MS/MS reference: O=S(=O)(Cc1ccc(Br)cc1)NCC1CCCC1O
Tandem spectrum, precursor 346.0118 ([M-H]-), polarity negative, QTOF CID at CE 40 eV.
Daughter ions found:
INTENSE (> 30 %): m/z 247.939, 78.974
MODERATE (5–30 %): m/z 346.012, 91.982, 63.962
FAINT (≤ 5 %): m/z 184.961, 177.046
